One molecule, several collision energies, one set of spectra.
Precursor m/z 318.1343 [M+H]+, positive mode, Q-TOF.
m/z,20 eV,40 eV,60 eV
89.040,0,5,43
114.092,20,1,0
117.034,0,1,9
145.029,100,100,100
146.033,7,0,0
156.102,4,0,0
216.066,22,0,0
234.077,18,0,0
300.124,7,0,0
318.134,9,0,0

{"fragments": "234.077 C12H12NO4+; 216.066 C12H10NO3+; 145.029 C9H5O2+; 114.092 C6H12NO+; 89.040 C7H5+", "formula": "C17H19NO5", "smiles": "o1cc(C(=O)N(CCC(=O)O)C2CCOCC2)c2ccccc12"}
